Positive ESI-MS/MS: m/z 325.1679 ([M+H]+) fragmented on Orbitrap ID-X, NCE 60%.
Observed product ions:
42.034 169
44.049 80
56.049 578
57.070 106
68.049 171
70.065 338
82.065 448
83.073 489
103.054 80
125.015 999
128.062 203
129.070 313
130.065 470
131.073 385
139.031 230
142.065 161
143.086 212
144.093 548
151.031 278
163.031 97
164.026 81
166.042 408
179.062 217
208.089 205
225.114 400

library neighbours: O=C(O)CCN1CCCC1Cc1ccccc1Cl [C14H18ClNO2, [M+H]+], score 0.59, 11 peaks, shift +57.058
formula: C17H25ClN2O2
diagnostic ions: 125.015 = chlorobenzyl
groups: alcohol; urea; benzene ring; piperidine; aryl chloride
smiles: CC(C)CNC(=O)N1CCC(C(O)c2ccc(Cl)cc2)CC1
